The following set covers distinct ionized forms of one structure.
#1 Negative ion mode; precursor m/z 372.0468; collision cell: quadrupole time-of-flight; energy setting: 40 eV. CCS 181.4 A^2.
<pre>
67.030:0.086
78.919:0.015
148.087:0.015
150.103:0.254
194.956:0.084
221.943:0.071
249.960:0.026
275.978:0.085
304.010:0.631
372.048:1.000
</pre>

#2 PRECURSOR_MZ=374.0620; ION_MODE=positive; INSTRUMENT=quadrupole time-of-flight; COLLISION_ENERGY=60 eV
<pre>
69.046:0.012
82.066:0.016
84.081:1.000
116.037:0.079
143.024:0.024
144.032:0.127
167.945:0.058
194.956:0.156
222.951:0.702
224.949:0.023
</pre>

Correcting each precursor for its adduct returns 373.0541 from 372.0468 as [M-H]-, 373.0547 from 374.0620 as [M+H]+.
Neutral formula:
C16H16BrN5O
Interpreted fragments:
from the [M+H]+ precursor, 222.951 C8H4BrN2O+, 194.956 C7H4BrN2+, 116.037 C7H4N2+, 84.081 C5H10N+
Structural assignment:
O=C(c1c[nH]c2ncc(Br)cc12)N1CCCC(n2ccnc2)C1
Can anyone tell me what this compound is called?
1-{5-bromo-1H-pyrrolo[2,3-b]pyridine-3-carbonyl}-3-(1H-imidazol-1-yl)piperidine
